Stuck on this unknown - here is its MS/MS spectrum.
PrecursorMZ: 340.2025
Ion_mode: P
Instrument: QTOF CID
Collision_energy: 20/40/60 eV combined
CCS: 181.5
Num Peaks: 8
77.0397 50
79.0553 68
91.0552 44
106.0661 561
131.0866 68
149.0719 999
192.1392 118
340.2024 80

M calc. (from [M+H]+): 340.2025 - 1.0073 = 339.1952 Da
Exam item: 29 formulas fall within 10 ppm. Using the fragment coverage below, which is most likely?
C13H25N9S -0.4 ppm, 100%
C20H25N3O2 +1.6 ppm, 100%
C16H21N9 +9.5 ppm, 100%
Both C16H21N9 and C20H25N3O2 rationalize the MS/MS pattern to the same extent, and the correct formula is C20H25N3O2 (+1.6 ppm, RDBE 10).
Fragment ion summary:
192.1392 C12H18NO+, loss of C8H8N2O
149.0719 C8H9N2O+, loss of C12H17NO
131.0866 C10H11+, loss of C10H15N3O2
106.0661 C7H8N+, loss of C13H18N2O2
91.0552 C7H7+, loss of C13H19N3O2; benzyl/tropylium
79.0553 C6H7+, loss of C14H19N3O2
77.0397 C6H5+, loss of C14H21N3O2; phenyl
Substructures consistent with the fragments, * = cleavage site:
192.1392 *N1CCOC(CCc2ccccc2)C1
149.0719 *C(=O)NCc1cccc(C)n1
131.0866 *CC(*)CCc1ccccc1
106.0661 *Cc1cccc(C)n1
Output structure Cc1cccc(CNC(=O)N2CCOC(CCc3ccccc3)C2)n1, formula C20H25N3O2.
